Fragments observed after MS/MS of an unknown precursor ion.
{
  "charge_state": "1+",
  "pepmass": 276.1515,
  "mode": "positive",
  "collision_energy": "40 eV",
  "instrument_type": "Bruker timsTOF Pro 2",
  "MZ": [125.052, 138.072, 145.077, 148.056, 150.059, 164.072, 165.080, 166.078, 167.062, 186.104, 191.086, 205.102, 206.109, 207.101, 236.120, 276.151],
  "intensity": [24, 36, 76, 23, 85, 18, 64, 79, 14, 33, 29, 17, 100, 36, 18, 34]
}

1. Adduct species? [M+H]+
2. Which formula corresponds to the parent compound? C15H18FN3O
3. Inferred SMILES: Cc1cc(C)nn1-c1ccc(NC(=O)CCC)cc1F
